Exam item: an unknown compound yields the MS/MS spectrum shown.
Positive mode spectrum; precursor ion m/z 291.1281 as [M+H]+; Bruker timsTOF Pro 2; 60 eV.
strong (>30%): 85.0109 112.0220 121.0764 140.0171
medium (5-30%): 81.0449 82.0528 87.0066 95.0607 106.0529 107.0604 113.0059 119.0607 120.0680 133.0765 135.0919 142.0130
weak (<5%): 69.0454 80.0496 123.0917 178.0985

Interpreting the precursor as [M+H]+ gives M = 291.1281 - 1.0073, i.e. 290.1208 Da.
Within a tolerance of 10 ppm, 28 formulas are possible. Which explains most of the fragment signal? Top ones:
C11H19FN4O2S -1.6 ppm, 100%
C14H18N4OS +2.4 ppm, 98%
C12H23N2O2PS -3.3 ppm, 98%
Result: C14H18N4OS (+2.4 ppm, RDBE 8). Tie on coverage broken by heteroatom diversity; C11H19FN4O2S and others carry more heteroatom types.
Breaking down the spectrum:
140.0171 C6H6NOS+, loss of C8H13N3
135.0919 C8H11N2+, loss of C6H8N2OS
121.0764 C7H9N2+, loss of C7H10N2OS
120.0680 C7H8N2+, loss of C7H11N2OS
119.0607 C7H7N2+, loss of C7H12N2OS
112.0220 C5H6NS+, loss of C9H13N3O
95.0607 C5H7N2+, loss of C9H12N2OS
82.0528 C4H6N2+, loss of C10H13N2OS
81.0449 C4H5N2+, loss of C10H14N2OS
Bond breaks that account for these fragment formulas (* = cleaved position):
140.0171 *C(=O)c1scnc1CC
135.0919 *CC1CCc2nccn2C1
121.0764 *C1CCc2nccn2C1
120.0680 *C1CCc2nccn2C1
Output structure CCc1ncsc1C(=O)NCC1CCc2nccn2C1, formula C14H18N4OS.
